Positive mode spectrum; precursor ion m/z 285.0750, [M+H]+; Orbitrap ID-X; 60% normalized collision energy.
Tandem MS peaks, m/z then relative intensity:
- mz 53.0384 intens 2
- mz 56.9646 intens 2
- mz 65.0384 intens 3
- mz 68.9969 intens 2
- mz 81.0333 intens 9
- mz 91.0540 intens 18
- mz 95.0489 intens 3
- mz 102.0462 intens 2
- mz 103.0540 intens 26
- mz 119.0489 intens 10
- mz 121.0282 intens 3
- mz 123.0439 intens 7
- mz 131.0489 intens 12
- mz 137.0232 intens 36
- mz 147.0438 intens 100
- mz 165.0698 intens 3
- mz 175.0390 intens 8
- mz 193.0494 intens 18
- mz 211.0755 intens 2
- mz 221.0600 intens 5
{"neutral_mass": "284.0685", "candidate_formulas": "C16H12O5 (-2.6 ppm), C10H21O3PS2 (+2.6 ppm), C9H14F6OS (+2.7 ppm), C9H17FN2O3S2 (+4.4 ppm); 21 CHNOPSFCl formulas within 5 ppm", "formula": "C16H12O5", "fragments": "193.0494 C10H9O4+; 147.0438 C9H7O2+; 137.0232 C7H5O3+; 131.0489 C9H7O+; 119.0489 C8H7O+; 103.0540 C8H7+; 91.0540 C7H7+; 81.0333 C5H5O+", "class": "Homoisoflavonoids", "smiles": "O=C1C(=Cc2ccc(O)c(O)c2)COc2cc(O)ccc21", "name": "Sappanone a", "main_genus": "Biancaea"}
